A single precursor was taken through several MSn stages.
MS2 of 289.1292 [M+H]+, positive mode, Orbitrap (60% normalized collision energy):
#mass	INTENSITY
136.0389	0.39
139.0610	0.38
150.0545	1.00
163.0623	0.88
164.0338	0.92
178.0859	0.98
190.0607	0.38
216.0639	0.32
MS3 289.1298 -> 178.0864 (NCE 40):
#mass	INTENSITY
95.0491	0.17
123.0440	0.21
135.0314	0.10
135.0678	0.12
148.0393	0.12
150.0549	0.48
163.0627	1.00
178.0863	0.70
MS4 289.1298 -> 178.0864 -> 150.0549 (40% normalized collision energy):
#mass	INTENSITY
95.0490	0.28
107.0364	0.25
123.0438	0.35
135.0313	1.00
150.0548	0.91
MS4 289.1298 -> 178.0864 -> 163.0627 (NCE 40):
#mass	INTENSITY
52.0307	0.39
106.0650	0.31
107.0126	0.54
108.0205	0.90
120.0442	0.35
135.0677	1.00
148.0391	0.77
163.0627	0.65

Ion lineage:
C14H17N4O3+ -(C4H5N3O)-> C10H12NO2+ -(C2H4)-> C8H8NO2+
C14H17N4O3+ -(C4H5N3O)-> C10H12NO2+ -(CH3)-> C9H9NO2+
1. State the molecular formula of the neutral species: C14H16N4O3
2. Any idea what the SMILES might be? COc1ccc2c(c1)N(C(=O)c1cnnn1C)CC(C)O2
